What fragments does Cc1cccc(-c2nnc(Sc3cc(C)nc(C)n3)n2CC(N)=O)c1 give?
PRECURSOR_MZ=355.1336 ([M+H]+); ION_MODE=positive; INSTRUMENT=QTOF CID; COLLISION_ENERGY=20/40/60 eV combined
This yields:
71.9906 7
91.0544 7 C7H7+
107.0607 32 C6H7N2+
264.1247 13
298.1115 7 C15H16N5S+
310.1122 23 C16H16N5S+
338.1074 35 C17H16N5OS+
355.1346 100 C17H19N6OS+
Collision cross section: 186.8
